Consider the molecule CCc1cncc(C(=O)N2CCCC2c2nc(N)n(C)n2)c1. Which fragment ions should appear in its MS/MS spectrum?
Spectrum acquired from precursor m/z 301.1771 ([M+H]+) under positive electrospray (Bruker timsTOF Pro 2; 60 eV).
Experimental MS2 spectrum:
s (over 30%): 106.0659 [C7H8N+]	77.0395 [C6H5+]	79.0553	78.0352 [C5H4N+] | m (5 to 30%): 111.0672 [C4H7N4+]	95.0609	151.0984 [C7H11N4+]	80.0515	135.0672 [C6H7N4+]	136.0751 [C8H10NO+]	134.0610 [C8H8NO+] | w (up to 5%): 109.0768	149.0828 [C7H9N4+]	82.0660 [C5H8N+]	139.0991 [C6H11N4+]
